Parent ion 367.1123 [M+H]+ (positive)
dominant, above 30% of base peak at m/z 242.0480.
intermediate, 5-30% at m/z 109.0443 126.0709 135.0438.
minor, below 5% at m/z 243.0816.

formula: C17H19FN2O4S
diagnostic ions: 135.0438 = methylenedioxybenzyl or methoxybenzoyl; 109.0443 = fluorobenzyl
groups: amide, methoxy, sulfonamide, benzene ring, aryl fluoride
smiles: COc1cccc(C(=O)NCCS(=O)(=O)NCc2ccc(F)cc2)c1
instrument: Orbitrap ID-X
collision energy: NCE 15
